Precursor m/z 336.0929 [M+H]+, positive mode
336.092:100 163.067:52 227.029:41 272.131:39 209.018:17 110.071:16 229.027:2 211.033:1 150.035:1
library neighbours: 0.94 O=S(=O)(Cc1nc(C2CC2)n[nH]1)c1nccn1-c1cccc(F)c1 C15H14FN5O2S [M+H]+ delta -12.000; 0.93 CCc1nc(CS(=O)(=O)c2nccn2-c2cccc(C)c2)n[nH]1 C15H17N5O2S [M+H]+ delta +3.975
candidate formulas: C14H14FN5O2S (+1.2 ppm), C11H21ClF2NO4P (-2.6 ppm), C17H16F2NO2P (-9.1 ppm); 79 CHNOPSFCl formulas within 10 ppm
formula: C14H14FN5O2S
precursor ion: C14H15FN5O2S+
fragments: 227.029 C9H8FN2O2S+, 209.018 C9H6FN2OS+, 163.067 C9H8FN2+
rdbe: 10
smiles: CCc1nc(CS(=O)(=O)c2nccn2-c2cccc(F)c2)n[nH]1
name: 5-ethyl-3-({[1-(3-fluorophenyl)-1H-imidazol-2-yl]sulfonyl}methyl)-1H-1,2,4-triazole
instrument: Bruker timsTOF Pro 2
collision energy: 20 eV
ccs: 173.0
